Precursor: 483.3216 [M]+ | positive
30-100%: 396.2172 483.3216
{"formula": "C29H43N2O4+", "fragments": "396.2172 C24H30NO4+", "class": "Anilides", "smiles": "CCCCCCCCOc1ccccc1C(=O)Nc1ccc(C(=O)OCC[N+](C)(CC)CC)cc1", "name": "Otilonium", "instrument": "Orbitrap ID-X", "collision_energy": "NCE 20%"}
